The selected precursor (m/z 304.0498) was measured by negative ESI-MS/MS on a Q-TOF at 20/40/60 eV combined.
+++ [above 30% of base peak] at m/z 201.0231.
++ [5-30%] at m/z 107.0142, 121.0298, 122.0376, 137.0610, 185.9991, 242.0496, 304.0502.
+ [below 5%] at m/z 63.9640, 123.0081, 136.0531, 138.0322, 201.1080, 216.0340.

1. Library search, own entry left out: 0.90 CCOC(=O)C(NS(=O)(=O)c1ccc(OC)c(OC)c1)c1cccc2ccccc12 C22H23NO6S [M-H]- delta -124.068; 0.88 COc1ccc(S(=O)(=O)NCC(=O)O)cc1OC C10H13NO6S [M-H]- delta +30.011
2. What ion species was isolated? [M-H]-
3. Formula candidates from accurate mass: C11H15NO7S (+0.5 ppm), C8H16FNO8S (-3.2 ppm), C9H18ClF2N3S2 (-9.2 ppm); 62 CHNOPSFCl formulas within 10 ppm
4. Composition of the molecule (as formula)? C11H15NO7S
5. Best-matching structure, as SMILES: COc1cc(S(=O)(=O)NC(CO)C(=O)O)ccc1OC
6. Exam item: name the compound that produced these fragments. 2-(3,4-dimethoxybenzenesulfonamido)-3-hydroxypropanoic acid
